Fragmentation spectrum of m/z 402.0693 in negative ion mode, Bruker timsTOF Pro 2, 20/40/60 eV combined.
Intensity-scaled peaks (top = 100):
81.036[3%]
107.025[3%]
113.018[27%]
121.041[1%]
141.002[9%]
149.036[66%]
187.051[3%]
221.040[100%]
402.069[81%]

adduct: [M-H]-
formula: C19H18ClN3O3S
precursor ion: C19H17ClN3O3S-
smiles: Cc1occc1C(=O)Nc1nc(CC(=O)NC(C)c2ccc(Cl)cc2)cs1
